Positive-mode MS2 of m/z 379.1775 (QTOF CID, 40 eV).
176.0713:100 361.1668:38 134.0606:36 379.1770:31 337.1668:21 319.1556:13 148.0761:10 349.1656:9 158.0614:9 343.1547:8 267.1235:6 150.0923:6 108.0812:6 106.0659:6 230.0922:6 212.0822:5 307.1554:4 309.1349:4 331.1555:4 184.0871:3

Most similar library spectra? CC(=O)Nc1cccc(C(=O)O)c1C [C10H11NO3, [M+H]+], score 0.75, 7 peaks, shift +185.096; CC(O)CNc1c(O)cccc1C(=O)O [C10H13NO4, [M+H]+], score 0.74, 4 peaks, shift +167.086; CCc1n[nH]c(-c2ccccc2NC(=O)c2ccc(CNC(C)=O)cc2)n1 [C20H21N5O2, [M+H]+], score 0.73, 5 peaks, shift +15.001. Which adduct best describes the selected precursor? [M+H]+. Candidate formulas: C21H22N4O3 (+2.7 ppm), C26H22N2O (-7.9 ppm), C13H21F3N8O2 (-9.9 ppm); 85 CHNOPSFCl formulas within 10 ppm. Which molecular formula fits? C21H22N4O3. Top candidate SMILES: CC(=O)Nc1cccc(C(=O)Nc2ccc3[nH]c(C4CCCO4)nc3c2)c1C.
